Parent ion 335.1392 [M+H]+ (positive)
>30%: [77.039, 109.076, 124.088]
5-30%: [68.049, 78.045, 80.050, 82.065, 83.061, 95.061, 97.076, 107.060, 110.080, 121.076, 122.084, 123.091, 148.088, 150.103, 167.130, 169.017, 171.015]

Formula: C15H19ClN6O. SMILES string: C1(c2n[nH]c(C(=O)N3CC(N)C(c4cncn4C)C3)c2Cl)CC1. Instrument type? Bruker timsTOF Pro 2. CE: 60 eV. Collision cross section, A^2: 182.1.
